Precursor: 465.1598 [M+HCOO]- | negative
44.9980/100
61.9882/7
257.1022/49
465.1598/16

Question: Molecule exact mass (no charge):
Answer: 420.1632
Question: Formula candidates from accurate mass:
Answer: C15H25F5N4O2S (-0.6 ppm), C15H28N6O4S2 (+0.6 ppm), C16H26F5N2O3P (+3.5 ppm), C18H28O11 (-3.7 ppm); 88 CHNOPSFCl formulas within 5 ppm
Question: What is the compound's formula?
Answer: C18H28O11
Question: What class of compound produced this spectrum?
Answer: Organooxygen compounds / Carbohydrates and carbohydrate conjugates
Question: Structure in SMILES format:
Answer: COC(=O)C1=COC(OC2OC(CO)C(O)C(O)C2O)C2C(C)OC(OC)CC12
Question: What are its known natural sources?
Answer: Cornus officinalis, Sarracenia purpurea, Sarracenia alata
Question: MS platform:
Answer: Orbitrap ID-X
Question: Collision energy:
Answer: NCE 15%
